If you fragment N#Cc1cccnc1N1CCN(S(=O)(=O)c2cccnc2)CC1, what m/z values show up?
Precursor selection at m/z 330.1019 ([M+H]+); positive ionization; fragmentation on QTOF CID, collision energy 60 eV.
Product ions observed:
BEGIN PEAKS
{68.0501, 47%}
{78.0344, 12%}
{79.0423, 12%}
{93.0461, 7%}
{103.0297, 30%}
{105.0458, 24%}
{119.0612, 9%}
{120.0566, 100%}
{132.0564, 17%}
{144.0564, 26%}
{146.0722, 41%}
{158.0723, 19%}
END PEAKS
CCS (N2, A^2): 168.1
